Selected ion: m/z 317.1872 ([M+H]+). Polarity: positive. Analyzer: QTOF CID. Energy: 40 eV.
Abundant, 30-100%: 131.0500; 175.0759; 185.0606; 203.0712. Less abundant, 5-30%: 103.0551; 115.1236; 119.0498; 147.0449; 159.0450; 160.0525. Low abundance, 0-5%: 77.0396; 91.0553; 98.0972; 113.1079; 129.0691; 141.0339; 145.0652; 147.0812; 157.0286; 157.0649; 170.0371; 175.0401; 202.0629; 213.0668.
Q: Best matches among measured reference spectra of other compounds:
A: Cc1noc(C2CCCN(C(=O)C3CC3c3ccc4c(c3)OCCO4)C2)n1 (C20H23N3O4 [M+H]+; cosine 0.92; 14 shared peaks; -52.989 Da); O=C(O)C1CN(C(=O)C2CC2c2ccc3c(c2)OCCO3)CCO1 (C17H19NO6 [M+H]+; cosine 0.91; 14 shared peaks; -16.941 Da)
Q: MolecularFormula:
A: C18H24N2O3
Q: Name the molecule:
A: 1-[2-(2,3-dihydro-1,4-benzodioxin-6-yl)cyclopropanecarbonyl]-3,5-dimethylpiperazine
Q: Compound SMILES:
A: CC1CN(C(=O)C2CC2c2ccc3c(c2)OCCO3)CC(C)N1
